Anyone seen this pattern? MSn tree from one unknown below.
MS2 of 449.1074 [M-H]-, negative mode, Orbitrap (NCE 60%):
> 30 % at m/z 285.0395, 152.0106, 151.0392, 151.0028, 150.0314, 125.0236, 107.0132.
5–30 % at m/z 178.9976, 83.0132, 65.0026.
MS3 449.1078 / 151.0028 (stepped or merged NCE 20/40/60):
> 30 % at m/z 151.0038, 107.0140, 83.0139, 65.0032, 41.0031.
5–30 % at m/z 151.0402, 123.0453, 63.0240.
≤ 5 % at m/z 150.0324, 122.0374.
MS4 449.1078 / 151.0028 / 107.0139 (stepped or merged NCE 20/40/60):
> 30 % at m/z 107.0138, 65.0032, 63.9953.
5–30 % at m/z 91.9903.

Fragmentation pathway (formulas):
C21H21O11-, minus C14H18O7 gives C7H3O4-, minus CO2 gives C6H3O2-
Which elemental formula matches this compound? C21H22O11. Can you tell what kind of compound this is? Flavonoid glycosides. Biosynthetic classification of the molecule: Shikimates and Phenylpropanoids > Flavonoids. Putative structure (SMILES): CC1OC(OC2C(=O)c3c(O)cc(O)cc3OC2c2ccc(O)c(O)c2)C(O)C(O)C1O.
